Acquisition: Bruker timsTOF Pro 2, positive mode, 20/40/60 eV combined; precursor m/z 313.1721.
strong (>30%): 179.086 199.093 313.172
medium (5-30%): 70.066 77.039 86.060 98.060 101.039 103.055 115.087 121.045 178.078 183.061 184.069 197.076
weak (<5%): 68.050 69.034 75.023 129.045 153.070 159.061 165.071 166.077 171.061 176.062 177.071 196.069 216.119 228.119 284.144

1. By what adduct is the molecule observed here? [M+H]+
2. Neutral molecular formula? C19H21FN2O
3. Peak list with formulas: 199.093 C14H12F+, 179.086 C14H11+, 178.078 C11H11FO+, 121.045 C8H6F+, 115.087 C5H11N2O+
4. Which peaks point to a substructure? 77.039 = phenyl, 70.066 = pyrrolinium (proline/pyrrolidine immonium)
5. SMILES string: O=C(NC(Cc1ccccc1)c1ccccc1F)C1CCNC1
